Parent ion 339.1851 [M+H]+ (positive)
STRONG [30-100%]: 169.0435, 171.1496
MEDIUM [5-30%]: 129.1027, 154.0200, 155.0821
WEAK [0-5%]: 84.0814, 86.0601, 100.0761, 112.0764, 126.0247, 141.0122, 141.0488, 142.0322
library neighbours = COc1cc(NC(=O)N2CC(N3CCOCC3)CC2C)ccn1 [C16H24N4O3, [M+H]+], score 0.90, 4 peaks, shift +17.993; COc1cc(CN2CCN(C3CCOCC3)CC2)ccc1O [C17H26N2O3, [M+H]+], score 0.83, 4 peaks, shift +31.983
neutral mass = 338.1776
formula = C16H26N4O2S
groups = tertiary amine; urea; morpholine; pyrrolidine; thiazole
smiles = CCc1nc(NC(=O)N2CC(N3CCOCC3)CC2C)sc1C
instrument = Bruker timsTOF Pro 2
collision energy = 20/40/60 eV combined
ccs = 264.6
